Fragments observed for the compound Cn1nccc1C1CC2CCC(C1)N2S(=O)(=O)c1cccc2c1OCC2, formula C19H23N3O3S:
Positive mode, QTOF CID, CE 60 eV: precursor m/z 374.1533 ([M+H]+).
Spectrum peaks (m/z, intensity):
mz_values <- c(82.065, 83.060, 91.055, 95.061, 109.076, 119.050, 123.092, 135.044)
intensity_values <- c(3, 12, 14, 11, 14, 9, 100, 4)
Ion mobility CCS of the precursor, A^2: 189.8
